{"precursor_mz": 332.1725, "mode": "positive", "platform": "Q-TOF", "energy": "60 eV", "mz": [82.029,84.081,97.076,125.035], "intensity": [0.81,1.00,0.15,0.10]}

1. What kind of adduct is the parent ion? [M+H]+
2. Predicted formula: C16H21N5O3
3. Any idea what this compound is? 1-{2-[3-(2-ethyl-1H-imidazol-1-yl)piperidin-1-yl]-2-oxoethyl}-1,2,3,4-tetrahydropyrimidine-2,4-dione
4. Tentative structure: CCc1nccn1C1CCCN(C(=O)Cn2ccc(=O)[nH]c2=O)C1
